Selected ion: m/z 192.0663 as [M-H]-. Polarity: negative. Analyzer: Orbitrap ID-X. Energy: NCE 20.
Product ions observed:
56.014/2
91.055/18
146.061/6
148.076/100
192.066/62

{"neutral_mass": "193.0739", "candidate_formulas": "C8H13F2NS (-0.5 ppm), C10H11NO3 (-1.6 ppm), C5H12ClN5O (+2.8 ppm)", "formula": "C10H11NO3", "precursor_ion": "C10H10NO3-", "fragments": "148.076 C9H10NO-; 146.061 C9H8NO-; 91.055 C7H7-", "class": "Organic acids and derivatives / Carboxylic acids and derivatives", "smiles": "Cc1cccc(C(=O)NCC(=O)O)c1", "name": "3-Methylhippuric acid"}
